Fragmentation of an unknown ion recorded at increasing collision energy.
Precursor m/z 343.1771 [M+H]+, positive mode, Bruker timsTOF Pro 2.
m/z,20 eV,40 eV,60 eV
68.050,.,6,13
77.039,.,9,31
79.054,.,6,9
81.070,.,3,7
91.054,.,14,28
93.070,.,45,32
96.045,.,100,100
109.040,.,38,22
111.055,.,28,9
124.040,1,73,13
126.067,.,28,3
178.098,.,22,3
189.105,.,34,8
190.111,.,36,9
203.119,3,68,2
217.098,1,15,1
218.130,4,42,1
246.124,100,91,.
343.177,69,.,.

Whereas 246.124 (C13H16N3O2+) is the most intense fragment under gentle conditions, 96.045 (C5H6NO+) prevails under harsh ones.
Based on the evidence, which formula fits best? C18H22N4O3. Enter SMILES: N1(C(=O)c2oc(C)nc2C)CC2CCCC2(c2nnc(C3CC3)o2)C1.
